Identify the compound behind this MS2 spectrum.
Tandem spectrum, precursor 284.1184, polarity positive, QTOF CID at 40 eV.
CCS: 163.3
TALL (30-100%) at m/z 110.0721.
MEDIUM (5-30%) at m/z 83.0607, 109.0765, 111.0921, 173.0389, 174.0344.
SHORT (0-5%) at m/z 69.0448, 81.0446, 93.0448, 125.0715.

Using [M+H]+, the arithmetic 284.1184 - 1.0073 gives 283.1111 Da for M.
A 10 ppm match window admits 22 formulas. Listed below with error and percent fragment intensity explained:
C19H13N3 +0.6 ppm, 99%
C9H11F2N9 +2.0 ppm, 100%
C11H17N5O2S +2.9 ppm, 100%
C12H18N3O3P +9.0 ppm, 100%
C11H17N5O2S or C9H11F2N9? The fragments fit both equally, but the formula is C11H17N5O2S (+2.9 ppm, RDBE 6).
My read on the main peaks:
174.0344 C5H8N3O2S+, loss of C6H10N2
173.0389 C6H9N2O2S+, loss of C5H9N3
111.0921 C6H11N2+, loss of C5H7N3O2S
110.0721 C5H8N3+, loss of C6H10N2O2S
109.0765 C6H9N2+, loss of C5H9N3O2S
83.0607 C4H7N2+, loss of C7H11N3O2S
Give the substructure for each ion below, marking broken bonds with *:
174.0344 *S(=O)(=O)Nc1cc(C)nn1C
173.0389 *S(=O)(=O)c1c(C)nn(C)c1C
111.0921 *c1c(C)nn(C)c1C
110.0721 *Nc1cc(C)nn1C
Match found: C11H17N5O2S / Cc1cc(NS(=O)(=O)c2c(C)nn(C)c2C)n(C)n1
